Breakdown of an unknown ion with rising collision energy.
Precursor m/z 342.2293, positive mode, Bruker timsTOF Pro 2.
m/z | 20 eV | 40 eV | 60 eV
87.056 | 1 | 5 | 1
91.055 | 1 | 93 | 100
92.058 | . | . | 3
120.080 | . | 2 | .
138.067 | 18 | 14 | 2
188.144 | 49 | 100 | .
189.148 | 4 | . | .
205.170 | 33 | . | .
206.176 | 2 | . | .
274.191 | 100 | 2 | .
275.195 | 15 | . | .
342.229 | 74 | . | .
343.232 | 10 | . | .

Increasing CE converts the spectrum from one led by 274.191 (C16H24N3O+) to one led by 91.055 (C7H7+).
Adduct: [M+H]+
Fragments: 274.191 C16H24N3O+; 205.170 C13H21N2+; 188.144 C13H18N+; 138.067 C6H8N3O+; 91.055 C7H7+
Formula: C19H27N5O
Smiles: CC1CC(NC(=O)NCCn2ccnc2)CCN1Cc1ccccc1
Name: 1-(1-benzyl-2-methylpiperidin-4-yl)-3-[2-(1H-imidazol-1-yl)ethyl]urea
